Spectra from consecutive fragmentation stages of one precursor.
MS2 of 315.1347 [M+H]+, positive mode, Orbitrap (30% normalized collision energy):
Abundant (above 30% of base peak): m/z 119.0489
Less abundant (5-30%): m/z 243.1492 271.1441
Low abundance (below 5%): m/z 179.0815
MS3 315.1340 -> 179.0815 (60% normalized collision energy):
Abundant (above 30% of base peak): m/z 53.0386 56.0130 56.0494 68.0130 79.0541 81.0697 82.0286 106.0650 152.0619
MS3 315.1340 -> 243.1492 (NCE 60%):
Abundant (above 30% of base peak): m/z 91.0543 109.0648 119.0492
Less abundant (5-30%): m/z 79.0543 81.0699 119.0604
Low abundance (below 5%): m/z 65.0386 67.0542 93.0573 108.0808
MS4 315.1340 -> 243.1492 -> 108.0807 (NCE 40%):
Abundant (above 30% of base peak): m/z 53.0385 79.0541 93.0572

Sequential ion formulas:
C17H19N2O4+ -(C8H8O2)-> C9H11N2O2+
C17H19N2O4+ -(C2O3)-> C15H19N2O+ -(C8H9NO)-> C7H10N+
Which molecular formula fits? C17H18N2O4. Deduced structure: Cc1ccc(C(=O)N2CCC(c3ocnc3C(=O)O)CC2)cc1.
